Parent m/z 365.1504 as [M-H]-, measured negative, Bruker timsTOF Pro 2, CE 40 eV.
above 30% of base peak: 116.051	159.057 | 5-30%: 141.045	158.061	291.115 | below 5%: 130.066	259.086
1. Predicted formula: C21H22N2O4
2. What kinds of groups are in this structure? ester, amide, methoxy, benzene ring, indole
3. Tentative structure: COC(=O)CC(C)(NC(=O)c1cc2ccccc2[nH]1)c1cccc(OC)c1
